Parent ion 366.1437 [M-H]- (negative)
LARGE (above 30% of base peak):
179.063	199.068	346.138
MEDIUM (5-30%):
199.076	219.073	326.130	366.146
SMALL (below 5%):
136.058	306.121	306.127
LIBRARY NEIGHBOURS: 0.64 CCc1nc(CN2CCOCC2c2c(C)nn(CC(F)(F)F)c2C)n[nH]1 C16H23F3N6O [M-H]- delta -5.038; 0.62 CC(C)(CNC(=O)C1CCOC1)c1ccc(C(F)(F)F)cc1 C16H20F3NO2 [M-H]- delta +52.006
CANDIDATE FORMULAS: C18H20F3N3O2 (+0.6 ppm), C20H24ClF2NO (-1.3 ppm), C8H21F4N9OS (-4.4 ppm), C17H22FN3O5 (-9.2 ppm), C9H24ClF2N7O4 (-10.0 ppm); 74 CHNOPSFCl formulas within 10 ppm
FORMULA: C18H20F3N3O2
FRAGMENTS: 346.138 C18H18F2N3O2-; 326.130 C18H17FN3O2-; 179.063 C9H8FN2O-
NEUTRAL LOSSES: FH (hydrogen fluoride) to 346.138
SMILES: CC(=O)Nc1ccc(CNC(=O)c2cc(C)n(CC(F)(F)F)c2C)cc1
INSTRUMENT: Bruker timsTOF Pro 2
COLLISION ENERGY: 20 eV
CCS: 178.4
